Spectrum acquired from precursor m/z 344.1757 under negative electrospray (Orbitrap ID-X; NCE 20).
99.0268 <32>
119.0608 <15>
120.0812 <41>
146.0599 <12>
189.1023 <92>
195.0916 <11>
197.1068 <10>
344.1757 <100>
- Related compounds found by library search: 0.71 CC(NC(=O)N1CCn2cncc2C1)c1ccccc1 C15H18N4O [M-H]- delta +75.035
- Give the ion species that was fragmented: [M-H]-
- Monoisotopic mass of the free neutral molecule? 345.1841
- Formula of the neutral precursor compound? C22H23N3O
- Compute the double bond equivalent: 13
- Write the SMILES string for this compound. c1cc2n(c1)CCN(C(=O)Nc1ccc(C)c(C)c1)C2c1ccccc1
